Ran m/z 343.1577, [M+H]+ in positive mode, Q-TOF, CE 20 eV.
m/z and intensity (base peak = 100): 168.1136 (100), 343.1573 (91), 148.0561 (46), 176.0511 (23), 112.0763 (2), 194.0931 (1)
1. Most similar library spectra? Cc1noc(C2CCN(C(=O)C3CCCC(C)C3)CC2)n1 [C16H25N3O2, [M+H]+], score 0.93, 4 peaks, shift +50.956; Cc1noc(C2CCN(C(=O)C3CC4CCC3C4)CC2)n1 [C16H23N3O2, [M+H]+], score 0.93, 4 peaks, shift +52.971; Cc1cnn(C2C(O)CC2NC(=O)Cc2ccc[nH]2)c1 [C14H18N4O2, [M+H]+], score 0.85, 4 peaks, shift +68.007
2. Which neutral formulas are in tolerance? C17H26O5S (+1.0 ppm), C18H22N4OS (-2.9 ppm), C18H19FN4O2 (+3.6 ppm), C11H16F2N10O (+8.1 ppm); 54 CHNOPSFCl formulas within 10 ppm
3. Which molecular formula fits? C18H19FN4O2
4. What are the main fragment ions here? 176.0511 C10H7FNO+, 168.1136 C8H14N3O+, 148.0561 C9H7FN+
5. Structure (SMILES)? C1CN(C(=O)Cc2c[nH]c3cc(F)ccc23)CCC1c1nc(C)no1
